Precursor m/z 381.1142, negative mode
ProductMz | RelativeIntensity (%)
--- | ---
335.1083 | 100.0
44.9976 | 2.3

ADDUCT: [M+HCOO]-
CANDIDATE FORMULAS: C17H16N6S (+0.8 ppm), C8H20Cl2F2N8 (+1.2 ppm), C9H20N8O2S2 (+2.8 ppm), C11H23F2O7P (+3.1 ppm); 37 CHNOPSFCl formulas within 5 ppm
FORMULA: C17H16N6S
FRAGMENTS: 335.1083 C17H15N6S-
NEUTRAL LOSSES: CH2O2 (formic acid from the adduct) to 335.1083
SMILES: C(Nc1ncnc2sc(CC)cc12)c1ccc(-n2cncn2)cc1
INSTRUMENT: Orbitrap ID-X
COLLISION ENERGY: 20% (normalized)
